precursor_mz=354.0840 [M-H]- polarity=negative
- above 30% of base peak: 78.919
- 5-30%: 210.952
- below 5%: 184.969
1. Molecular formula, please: C15H22BrN3O2
2. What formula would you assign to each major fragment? 210.952 C7H4BrN2O-; 78.919 Br-
3. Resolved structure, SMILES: Cc1ncc(Br)cc1NC(=O)N1CCCC(CCO)CC1
4. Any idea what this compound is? N-(5-bromo-2-methylpyridin-3-yl)-4-(2-hydroxyethyl)azepane-1-carboxamide
5. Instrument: Bruker timsTOF Pro 2
6. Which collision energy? 60 eV
7. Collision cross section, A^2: 176.3
